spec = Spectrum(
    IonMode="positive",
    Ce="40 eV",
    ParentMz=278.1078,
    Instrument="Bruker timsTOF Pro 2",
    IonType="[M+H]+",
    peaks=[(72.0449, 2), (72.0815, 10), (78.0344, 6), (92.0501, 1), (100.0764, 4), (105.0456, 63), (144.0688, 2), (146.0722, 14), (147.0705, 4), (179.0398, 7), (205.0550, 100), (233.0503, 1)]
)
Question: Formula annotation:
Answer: C12H15N5OS
Question: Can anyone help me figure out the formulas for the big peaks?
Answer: 205.0550 C9H9N4S+, 179.0398 C7H7N4S+, 100.0764 C5H10NO+, 78.0344 C5H4N+, 72.0815 C4H10N+
Question: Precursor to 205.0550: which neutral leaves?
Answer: C3H7NO
Question: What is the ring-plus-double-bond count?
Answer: 8
Question: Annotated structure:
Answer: CC(Sc1n[nH]c(-c2ccccn2)n1)C(=O)N(C)C
